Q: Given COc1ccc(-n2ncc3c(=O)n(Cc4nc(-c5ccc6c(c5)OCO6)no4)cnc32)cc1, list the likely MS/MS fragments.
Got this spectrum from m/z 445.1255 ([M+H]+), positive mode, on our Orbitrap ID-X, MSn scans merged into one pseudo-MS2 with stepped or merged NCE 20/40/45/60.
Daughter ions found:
198.066:81 201.053:45 216.077:90 225.077:100[C12H9N4O+] 226.061:98[C12H8N3O2+] 228.077:58 255.087:78[C13H11N4O2+] 445.126:47[C22H17N6O5+]
